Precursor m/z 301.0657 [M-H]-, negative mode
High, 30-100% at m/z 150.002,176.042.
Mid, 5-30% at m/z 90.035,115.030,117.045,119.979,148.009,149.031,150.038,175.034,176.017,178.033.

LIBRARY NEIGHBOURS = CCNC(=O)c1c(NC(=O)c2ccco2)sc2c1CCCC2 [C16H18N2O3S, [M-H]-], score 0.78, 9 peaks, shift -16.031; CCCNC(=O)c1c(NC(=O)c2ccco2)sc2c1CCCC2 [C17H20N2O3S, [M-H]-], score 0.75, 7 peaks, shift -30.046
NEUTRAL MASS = 302.0725
CANDIDATE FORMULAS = C15H14N2O3S (+1.5 ppm), C11H13F2N4O2P (-4.8 ppm), C15H14F4S (-7.5 ppm), C11H20ClFO4S (-8.3 ppm), C9H14ClF3N4O2 (-9.1 ppm); 59 CHNOPSFCl formulas within 10 ppm
FORMULA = C15H14N2O3S
GROUPS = furan, thiophene, pyrimidine
SMILES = O=c1[nH]c2sc3c(c2c(=O)n1Cc1ccco1)CCCC3
INSTRUMENT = Bruker timsTOF Pro 2
COLLISION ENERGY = 60 eV
CCS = 170.3
